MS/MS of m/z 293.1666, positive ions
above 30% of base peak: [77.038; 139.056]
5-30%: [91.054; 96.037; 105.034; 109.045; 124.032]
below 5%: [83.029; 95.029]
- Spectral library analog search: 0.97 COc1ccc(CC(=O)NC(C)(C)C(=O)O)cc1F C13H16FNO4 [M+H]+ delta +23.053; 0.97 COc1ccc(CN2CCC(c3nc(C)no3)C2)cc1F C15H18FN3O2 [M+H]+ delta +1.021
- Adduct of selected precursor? [M+H]+
- Candidate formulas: C18H25ClO (-0.2 ppm), C16H21FN2O2 (+2.1 ppm), C11H21F5N2O (+6.6 ppm), C9H18F2N8O (+7.4 ppm), C13H25FN2O2S (-9.4 ppm); 14 CHNOPSFCl formulas within 10 ppm
- Which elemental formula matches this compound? C16H21FN2O2
- Deduced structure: COc1ccc(CN(C)C(=O)C2CC3CNCC32)cc1F
- Which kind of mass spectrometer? Bruker timsTOF Pro 2
- CE: 60 eV
- CCS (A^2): 172.3
